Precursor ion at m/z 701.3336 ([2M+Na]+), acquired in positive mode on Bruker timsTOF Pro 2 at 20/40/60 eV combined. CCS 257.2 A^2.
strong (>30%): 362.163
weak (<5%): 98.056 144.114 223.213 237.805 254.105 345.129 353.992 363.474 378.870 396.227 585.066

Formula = C17H26ClN3O2
Smiles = CN(C)C(=O)c1cnc(N2CCC(C(C)(C)C)C(O)C2)c(Cl)c1
